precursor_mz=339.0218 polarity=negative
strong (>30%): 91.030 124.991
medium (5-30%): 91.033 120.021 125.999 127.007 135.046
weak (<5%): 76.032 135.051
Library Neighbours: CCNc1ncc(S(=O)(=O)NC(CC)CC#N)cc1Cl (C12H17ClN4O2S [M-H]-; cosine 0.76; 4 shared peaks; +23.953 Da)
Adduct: [M-H]-
Candidate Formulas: C10H16Cl2F2O6 (-0.4 ppm), C12H7ClF2N6O2 (+1.1 ppm), C14H13ClN2O4S (+1.8 ppm); 134 CHNOPSFCl formulas within 10 ppm
Formula: C14H13ClN2O4S
Precursor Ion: C14H12ClN2O4S-
Smiles: COC(=O)c1ccc(CS(=O)(=O)Nc2ncccc2Cl)cc1
Instrument: Bruker timsTOF Pro 2
Collision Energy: 60 eV
Ccs: 178.1
